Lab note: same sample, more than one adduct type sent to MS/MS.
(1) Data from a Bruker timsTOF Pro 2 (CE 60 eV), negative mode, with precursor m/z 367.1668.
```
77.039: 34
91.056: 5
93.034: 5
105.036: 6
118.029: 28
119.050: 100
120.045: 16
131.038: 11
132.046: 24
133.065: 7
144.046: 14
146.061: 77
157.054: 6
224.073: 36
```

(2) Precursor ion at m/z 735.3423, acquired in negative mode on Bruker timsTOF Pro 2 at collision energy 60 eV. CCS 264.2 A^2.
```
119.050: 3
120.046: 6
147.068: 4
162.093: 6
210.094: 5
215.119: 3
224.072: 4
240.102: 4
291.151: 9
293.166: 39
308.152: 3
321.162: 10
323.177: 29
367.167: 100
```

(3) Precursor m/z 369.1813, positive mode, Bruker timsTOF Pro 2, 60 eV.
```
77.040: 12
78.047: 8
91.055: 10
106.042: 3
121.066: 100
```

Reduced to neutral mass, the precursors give 368.1741 from 367.1668 as [M-H]-, 368.1748 from 735.3423 as [2M-H]-, 368.1740 from 369.1813 as [M+H]+.
Provide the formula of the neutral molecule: C21H24N2O4. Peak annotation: from the [M-H]- precursor, 224.073 C14H10NO2-; 146.061 C9H8NO-; 119.050 C8H7O-; 118.029 C7H4NO-; 77.039 C6H5-. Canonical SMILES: c1cc(CN2CCCN(C(=O)c3cccc(C(=O)O)c3)CC2)ccc1OC.
